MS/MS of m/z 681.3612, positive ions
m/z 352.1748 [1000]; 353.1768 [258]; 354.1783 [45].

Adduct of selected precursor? [2M+Na]+. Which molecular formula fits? C17H23N5O2. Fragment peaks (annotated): 352.1748 C17H23N5NaO2+. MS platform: Bruker timsTOF Pro 2. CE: 20/40/60 eV combined. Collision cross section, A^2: 248.0.
